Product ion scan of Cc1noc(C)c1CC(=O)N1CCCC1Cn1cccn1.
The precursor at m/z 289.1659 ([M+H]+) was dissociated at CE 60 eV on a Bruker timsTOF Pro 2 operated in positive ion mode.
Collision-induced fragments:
big peaks [above 30% of base peak] at m/z 110.0610 [C6H8NO+]; 84.0816 [C5H10N+].
mid-size peaks [5-30%] at m/z 97.0289; 82.0656 [C5H8N+]; 68.0503 [C4H6N+].
small peaks [below 5%] at m/z 221.1288 [C12H17N2O2+]; 94.0649 [C6H8N+]; 81.0336 [C5H5O+]; 80.0495 [C5H6N+].
CCS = 166.7
